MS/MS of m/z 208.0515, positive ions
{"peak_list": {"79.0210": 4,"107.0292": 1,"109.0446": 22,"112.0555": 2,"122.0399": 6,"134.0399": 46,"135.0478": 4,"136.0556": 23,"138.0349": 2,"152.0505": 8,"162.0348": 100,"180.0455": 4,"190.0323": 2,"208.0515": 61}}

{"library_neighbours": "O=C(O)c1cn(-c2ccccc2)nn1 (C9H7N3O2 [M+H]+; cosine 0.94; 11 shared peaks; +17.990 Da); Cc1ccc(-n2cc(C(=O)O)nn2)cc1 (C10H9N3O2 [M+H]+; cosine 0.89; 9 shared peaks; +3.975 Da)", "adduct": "[M+H]+", "formula": "C9H6FN3O2", "precursor_ion": "C9H7FN3O2+", "fragments": "109.0446 C7H6F+", "smiles": "O=C(O)c1cn(-c2ccc(F)cc2)nn1", "instrument": "Orbitrap ID-X", "collision_energy": "NCE 20"}
